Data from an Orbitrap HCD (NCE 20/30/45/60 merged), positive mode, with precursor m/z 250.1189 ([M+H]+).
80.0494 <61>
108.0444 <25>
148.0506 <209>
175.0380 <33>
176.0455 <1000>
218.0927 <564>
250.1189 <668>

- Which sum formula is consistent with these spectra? C12H15N3O3
- Report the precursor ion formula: C12H16N3O3+
- Main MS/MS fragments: 218.0927 C11H12N3O2+; 176.0455 C8H6N3O2+; 148.0506 C7H6N3O+
- Total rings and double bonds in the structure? 7
- What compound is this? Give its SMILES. CCCOc1ccc2nc(NC(=O)OC)[nH]c2c1
- Compound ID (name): Oxibendazole
